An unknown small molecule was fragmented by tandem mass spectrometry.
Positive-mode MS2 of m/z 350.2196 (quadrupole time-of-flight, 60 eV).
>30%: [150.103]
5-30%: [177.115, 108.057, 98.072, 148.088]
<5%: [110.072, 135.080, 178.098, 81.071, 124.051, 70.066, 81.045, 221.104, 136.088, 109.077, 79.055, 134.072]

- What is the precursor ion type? [M+H]+
- State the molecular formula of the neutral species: C17H27N5O3
- Functional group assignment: lactam, methoxy, urea, pyrazole
- Assigned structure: COCC1(CNC(=O)NC2CCCN(c3ccn(C)n3)C2=O)CCC1
